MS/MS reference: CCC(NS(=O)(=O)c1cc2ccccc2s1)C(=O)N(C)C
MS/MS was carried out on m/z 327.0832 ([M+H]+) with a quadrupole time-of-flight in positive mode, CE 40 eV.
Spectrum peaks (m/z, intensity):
72.045 4 C3H6NO+
89.039 10
108.012 10
121.011 13
133.011 100 C8H5S+
135.008 6
149.006 19
152.983 4 C7H5S2+
180.978 4 C8H5OS2+
193.064 3 C6H13N2O3S+
196.973 30 C8H5O2S2+
198.969 4
